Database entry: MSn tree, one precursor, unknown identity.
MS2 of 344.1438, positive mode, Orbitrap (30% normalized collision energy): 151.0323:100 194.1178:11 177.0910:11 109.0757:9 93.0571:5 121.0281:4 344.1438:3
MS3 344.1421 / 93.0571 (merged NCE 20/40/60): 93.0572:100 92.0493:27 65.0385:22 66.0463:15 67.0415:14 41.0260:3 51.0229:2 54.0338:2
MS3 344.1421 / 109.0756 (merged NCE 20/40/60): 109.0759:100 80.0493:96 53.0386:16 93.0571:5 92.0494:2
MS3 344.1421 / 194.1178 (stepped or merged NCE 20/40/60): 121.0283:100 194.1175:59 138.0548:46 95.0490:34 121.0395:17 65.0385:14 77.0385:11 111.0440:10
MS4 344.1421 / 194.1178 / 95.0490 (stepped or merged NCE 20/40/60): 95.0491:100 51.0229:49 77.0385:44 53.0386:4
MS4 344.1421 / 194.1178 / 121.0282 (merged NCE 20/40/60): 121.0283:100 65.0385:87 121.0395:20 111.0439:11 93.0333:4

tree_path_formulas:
C18H22N3O2S+, minus C12H15N2O2S gives C6H7N+
C18H22N3O2S+, minus C12H13NO2S gives C6H9N2+
C18H22N3O2S+, minus C7H6N2S gives C11H16NO2+, minus C5H9NO gives C6H7O+
C18H22N3O2S+, minus C7H6N2S gives C11H16NO2+, minus C4H11N gives C7H5O2+
{"adduct": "[M+H]+", "formula": "C18H21N3O2S", "smiles": "c1cc(OCC(C)C)ccc1C(=O)NC(=S)NCc1cccnc1"}
